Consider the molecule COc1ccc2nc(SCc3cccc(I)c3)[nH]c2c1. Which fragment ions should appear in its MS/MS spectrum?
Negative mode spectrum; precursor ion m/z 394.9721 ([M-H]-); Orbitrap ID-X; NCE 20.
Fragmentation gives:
#m/z	Abund
126.904	5
162.996	24
178.019	100
379.947	4
394.970	30
